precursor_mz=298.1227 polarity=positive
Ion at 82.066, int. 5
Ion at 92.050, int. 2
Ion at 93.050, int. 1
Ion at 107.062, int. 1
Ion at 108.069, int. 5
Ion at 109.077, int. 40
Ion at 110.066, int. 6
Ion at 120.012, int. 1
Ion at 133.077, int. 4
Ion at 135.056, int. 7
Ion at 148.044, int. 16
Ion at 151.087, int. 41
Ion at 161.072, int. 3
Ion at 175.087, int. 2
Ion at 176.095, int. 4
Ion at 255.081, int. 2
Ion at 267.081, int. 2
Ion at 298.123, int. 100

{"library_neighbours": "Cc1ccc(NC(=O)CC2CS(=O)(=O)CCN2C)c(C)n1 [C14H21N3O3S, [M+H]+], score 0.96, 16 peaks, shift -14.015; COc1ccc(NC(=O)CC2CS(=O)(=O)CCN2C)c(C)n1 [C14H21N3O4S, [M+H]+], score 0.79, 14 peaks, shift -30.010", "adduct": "[M+H]+", "neutral_mass": "297.1147", "formula": "C13H19N3O3S", "precursor_ion": "C13H20N3O3S+", "fragments": "151.087 C8H11N2O+; 148.044 C5H10NO2S+; 109.077 C6H9N2+", "smiles": "Cc1ncccc1NC(=O)CC1CS(=O)(=O)CCN1C", "instrument": "Bruker timsTOF Pro 2", "collision_energy": "20/40/60 eV combined"}
